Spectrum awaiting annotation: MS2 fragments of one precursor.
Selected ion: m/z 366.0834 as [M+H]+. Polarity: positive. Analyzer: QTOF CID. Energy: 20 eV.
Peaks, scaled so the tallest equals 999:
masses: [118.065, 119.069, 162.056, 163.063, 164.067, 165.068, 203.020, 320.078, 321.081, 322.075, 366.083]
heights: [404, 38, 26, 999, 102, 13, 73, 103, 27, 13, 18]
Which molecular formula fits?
C17H19NO4S2
Best-matching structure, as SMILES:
CC(C)(C)c1ccc(S(=O)(=O)N2c3ccccc3CC2C(=O)O)s1
